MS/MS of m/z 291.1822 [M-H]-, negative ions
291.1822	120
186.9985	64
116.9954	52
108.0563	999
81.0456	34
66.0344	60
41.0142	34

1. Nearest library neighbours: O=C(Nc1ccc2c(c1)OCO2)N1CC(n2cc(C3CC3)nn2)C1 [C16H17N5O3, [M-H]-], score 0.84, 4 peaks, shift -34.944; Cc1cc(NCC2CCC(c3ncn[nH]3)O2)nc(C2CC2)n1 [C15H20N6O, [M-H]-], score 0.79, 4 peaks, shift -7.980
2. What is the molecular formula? C15H24N4O2
3. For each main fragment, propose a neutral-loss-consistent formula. 108.0563 C5H6N3-; 66.0344 C4H4N-
4. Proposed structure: CC(Cn1cc(C2CC2)nn1)NC(=O)C1(C)CCCOC1
5. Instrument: Orbitrap ID-X
6. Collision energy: stepped or merged NCE 20/30/60
